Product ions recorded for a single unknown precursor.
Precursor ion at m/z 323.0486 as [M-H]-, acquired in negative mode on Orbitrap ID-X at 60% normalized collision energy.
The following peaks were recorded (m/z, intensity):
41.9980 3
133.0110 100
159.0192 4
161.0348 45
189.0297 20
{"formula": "C17H12N2O3S", "rdbe": "13", "groups": "amide; lactam; benzene ring; thiophene", "smiles": "O=C1COc2ccc(NC(=O)c3cc4ccccc4s3)cc2N1"}
